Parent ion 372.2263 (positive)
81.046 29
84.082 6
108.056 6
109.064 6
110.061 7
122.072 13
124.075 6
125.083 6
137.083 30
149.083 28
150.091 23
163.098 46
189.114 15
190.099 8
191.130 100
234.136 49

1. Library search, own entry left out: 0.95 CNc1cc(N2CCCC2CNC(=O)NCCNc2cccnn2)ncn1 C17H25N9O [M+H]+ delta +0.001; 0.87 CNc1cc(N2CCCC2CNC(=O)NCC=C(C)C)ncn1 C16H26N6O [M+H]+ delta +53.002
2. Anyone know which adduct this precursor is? [M+H]+
3. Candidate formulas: C17H25N9O (+2.2 ppm), C13H30FN5O6 (+2.7 ppm), C17H33N5S2 (+3.5 ppm), C15H35FN3O2PS (+5.0 ppm); 42 CHNOPSFCl formulas within 10 ppm
4. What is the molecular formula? C17H25N9O
5. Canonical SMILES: CNc1cc(N2CCCC2CNC(=O)NCCNc2cnccn2)ncn1
6. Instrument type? Bruker timsTOF Pro 2
7. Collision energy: 60 eV
8. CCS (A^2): 191.0
